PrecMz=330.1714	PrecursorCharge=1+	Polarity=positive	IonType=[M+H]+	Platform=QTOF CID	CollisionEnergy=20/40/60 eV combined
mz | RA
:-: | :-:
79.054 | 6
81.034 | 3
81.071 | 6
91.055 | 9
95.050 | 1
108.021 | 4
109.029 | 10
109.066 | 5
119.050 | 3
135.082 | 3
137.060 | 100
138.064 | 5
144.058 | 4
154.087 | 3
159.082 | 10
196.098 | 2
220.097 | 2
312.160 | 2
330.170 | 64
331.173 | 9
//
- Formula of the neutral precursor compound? C19H23NO4
- SMILES: O(C)c1cccc(C2CC(O)CN2C(=O)c2ccoc2CCC)c1
